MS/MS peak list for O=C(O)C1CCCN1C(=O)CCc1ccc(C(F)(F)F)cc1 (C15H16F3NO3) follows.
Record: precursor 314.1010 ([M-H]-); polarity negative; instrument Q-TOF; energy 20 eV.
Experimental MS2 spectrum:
114.0561 (999), 199.0376 (51), 230.0991 (26), 250.1048 (119), 270.1112 (69), 296.0900 (33), 314.1012 (728)
Collision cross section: 170.9
